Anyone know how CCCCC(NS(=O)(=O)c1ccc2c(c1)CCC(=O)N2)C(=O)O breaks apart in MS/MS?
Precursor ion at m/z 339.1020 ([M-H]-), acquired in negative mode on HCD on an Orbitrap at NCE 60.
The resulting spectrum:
146.0603/999
225.0329/410
210.0220/245
161.0710/176
144.0447/176
